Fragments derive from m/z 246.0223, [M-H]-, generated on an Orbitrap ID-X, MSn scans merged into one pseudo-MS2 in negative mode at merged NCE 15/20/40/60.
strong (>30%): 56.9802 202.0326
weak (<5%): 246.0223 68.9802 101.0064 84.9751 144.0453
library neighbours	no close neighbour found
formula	C12H9NO3S
fragments	202.0326 C11H8NOS-
smiles	O=C(O)c1cnc(-c2ccc3c(c2)CCO3)s1
